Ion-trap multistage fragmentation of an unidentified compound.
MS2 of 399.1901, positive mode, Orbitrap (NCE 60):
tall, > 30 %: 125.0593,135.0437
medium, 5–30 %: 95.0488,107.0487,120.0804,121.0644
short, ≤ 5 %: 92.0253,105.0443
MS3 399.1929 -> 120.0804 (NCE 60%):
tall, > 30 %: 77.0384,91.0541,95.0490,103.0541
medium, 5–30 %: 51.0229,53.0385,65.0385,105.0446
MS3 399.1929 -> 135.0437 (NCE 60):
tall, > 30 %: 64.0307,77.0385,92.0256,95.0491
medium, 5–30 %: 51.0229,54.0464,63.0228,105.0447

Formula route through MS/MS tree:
C22H27N2O5+ -(C14H17NO5)-> C8H10N+
C22H27N2O5+ -(C14H20N2O3)-> C8H7O2+
{"adduct": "[M+H]+", "formula": "C22H26N2O5", "smiles": "c1(CC(NC(=O)CCCNC(=O)c2cccc(OC)c2)C(=O)OC)ccccc1"}
